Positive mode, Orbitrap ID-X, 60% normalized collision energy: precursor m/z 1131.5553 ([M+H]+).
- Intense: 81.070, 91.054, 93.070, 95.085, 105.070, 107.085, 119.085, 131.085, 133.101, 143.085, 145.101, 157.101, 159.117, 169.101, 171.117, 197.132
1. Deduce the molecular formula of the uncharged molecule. C55H86O24
2. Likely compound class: Lipids and lipid-like molecules > Prenol lipids > Terpene glycosides
3. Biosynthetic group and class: Terpenoids; Triterpenoids; Oleanane triterpenoids
4. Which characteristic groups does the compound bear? carboxylic acid; ester; alcohol; glycoside
5. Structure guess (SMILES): C1CC(OC2OC(C(=O)O)C(OC3OC(CO)C(O)C(O)C3O)C(O)C2OC2OC(CO)C(O)C(O)C2O)C(C)(CO)C2CCC3(C)C(CC=C4C5CC(C)(C)C(OC(=O)C(C)=CC)C(O)C5(COC(C)=O)C(O)CC43C)C12C
6. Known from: Aesculus chinensis, Aesculus hippocastanum
